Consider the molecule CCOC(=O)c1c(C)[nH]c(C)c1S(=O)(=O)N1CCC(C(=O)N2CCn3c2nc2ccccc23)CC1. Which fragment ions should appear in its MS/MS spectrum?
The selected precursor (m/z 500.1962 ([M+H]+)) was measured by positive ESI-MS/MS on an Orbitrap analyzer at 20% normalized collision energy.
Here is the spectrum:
data = [(160.0864, 23, "C9H10N3+"), (269.1394, 16, "C15H17N4O+"), (333.1017, 13, "C15H17N4O3S+"), (454.1542, 100, "C22H24N5O4S+"), (500.1961, 78, "C24H30N5O5S+")]
